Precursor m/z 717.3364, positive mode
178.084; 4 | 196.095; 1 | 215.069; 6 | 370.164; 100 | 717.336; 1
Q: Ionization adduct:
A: [2M+Na]+
Q: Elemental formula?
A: C19H25NO5
Q: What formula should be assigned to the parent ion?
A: C38H50N2NaO10+
Q: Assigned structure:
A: c1cccc2c1CCOC2CC(=O)N(CCC(=O)O)C1CCOCC1
Q: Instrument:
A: Bruker timsTOF Pro 2
Q: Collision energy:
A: 20/40/60 eV combined
Q: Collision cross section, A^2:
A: 262.6
